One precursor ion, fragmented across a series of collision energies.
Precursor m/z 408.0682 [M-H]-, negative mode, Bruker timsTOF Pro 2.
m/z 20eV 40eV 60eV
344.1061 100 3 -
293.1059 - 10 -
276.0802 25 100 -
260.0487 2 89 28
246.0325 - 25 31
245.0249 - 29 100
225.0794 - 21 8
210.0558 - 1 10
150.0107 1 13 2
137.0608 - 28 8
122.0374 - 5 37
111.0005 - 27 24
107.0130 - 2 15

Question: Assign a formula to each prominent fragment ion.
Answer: 137.0608 C8H9O2-, 111.0005 C6H4Cl-
Question: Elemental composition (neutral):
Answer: C19H20ClNO5S
Question: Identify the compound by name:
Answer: 1-(4-chlorobenzenesulfonyl)-N-[(3,4-dimethoxyphenyl)methyl]cyclopropane-1-carboxamide
Question: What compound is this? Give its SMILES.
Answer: COc1ccc(CNC(=O)C2(S(=O)(=O)c3ccc(Cl)cc3)CC2)cc1OC
